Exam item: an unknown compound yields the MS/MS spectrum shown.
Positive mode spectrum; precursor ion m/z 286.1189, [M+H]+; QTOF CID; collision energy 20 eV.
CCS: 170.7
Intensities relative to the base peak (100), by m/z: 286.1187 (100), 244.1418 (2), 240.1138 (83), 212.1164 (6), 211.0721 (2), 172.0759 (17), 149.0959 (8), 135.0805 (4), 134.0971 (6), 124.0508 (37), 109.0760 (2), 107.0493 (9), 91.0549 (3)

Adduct [M+H]+ -> M = 286.1189 - 1.0073 = 285.1116 Da
Even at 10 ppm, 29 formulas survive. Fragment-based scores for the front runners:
C7H17ClFN7O2 0.0 ppm, 68%
C15H15N3O3 +1.0 ppm, 98%
C8H21ClN5O2P -1.8 ppm, 69%
C12H16FN3O4 -3.0 ppm, 90%
C9H16N7O2P +4.6 ppm, 96%
In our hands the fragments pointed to C15H15N3O3: +1.0 ppm, RDBE 10.
Candidate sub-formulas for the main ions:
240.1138 C14H14N3O+, loss of formic acid (or H2O + CO) (CH2O2)
212.1164 C13H14N3+, loss of C2H2O3
172.0759 C11H10NO+, loss of C4H6N2O2
149.0959 C10H13O+, loss of C5H3N3O2
135.0805 C9H11O+, loss of C6H5N3O2
134.0971 C9H12N+, loss of C6H4N2O3
124.0508 C5H6N3O+, loss of C10H10O2
107.0493 C7H7O+, loss of C8H9N3O2
Fragment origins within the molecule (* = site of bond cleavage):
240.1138 *C(CC)(NC(=O)c1ccnnc1)c1ccccc1
149.0959 *C(=O)C(*)(CC)c1ccccc1
134.0971 *NC(*)(CC)c1ccccc1
124.0508 *NC(=O)c1ccnnc1
The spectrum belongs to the C15H15N3O3 compound c1ccc(C(CC)(NC(=O)c2ccnnc2)C(=O)O)cc1.
